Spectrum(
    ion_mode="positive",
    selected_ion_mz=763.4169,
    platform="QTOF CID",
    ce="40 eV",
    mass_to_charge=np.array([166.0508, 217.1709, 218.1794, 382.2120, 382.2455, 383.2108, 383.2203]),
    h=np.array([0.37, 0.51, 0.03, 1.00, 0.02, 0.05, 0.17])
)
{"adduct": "[2M+H]+", "formula": "C22H27N3O3", "precursor_ion": "C44H55N6O6+", "fragments": "382.2120 C22H28N3O3+, 217.1709 C14H21N2+, 166.0508 C8H8NO3+", "smiles": "Cc1cc(O)cc(=O)n1CC(=O)N1CCC2(CCN(Cc3ccccc3)C2)C1"}
